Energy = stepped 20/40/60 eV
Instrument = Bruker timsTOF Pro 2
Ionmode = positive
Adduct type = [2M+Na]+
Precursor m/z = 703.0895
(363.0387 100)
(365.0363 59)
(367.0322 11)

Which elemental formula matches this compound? C14H14Cl2N4O2. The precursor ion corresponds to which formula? C28H28Cl4N8NaO4+. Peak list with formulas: 363.0387 C14H14Cl2N4NaO2+. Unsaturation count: 9.
